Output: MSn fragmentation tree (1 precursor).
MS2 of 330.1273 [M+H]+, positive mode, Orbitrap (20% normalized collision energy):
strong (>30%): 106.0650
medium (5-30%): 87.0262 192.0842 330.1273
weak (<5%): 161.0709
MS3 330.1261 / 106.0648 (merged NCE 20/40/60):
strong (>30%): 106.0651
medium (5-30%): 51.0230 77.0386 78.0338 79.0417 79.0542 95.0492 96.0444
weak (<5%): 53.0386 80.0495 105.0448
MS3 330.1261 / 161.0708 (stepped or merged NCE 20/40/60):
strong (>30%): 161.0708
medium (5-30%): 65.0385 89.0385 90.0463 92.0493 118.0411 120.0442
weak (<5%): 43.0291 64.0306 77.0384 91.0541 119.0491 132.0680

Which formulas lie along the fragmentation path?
C17H20N3O2S+, minus C10H12N2O2S gives C7H8N+
C17H20N3O2S+, minus C8H11NOS gives C9H9N2O+
formula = C17H19N3O2S
smiles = O=C(NCCc1ccncc1)c1ccc(OC2CCSC2)nc1
